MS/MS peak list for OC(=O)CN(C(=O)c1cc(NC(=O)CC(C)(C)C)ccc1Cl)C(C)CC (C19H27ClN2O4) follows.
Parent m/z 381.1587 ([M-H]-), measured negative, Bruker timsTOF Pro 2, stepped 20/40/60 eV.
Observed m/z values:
large (30-100%) at m/z 381.159 [C19H26ClN2O4-] 211.101 [C11H16ClN2-].
medium (5-30%) at m/z 309.173 [C17H26ClN2O-] 239.095 [C12H16ClN2O-] 337.169 [C18H26ClN2O2-] 224.085 [C12H15ClNO-] 237.080 [C12H14ClN2O-] 335.154 [C18H24ClN2O2-].
small (0-5%) at m/z 237.093 345.182 [C19H25N2O4-].
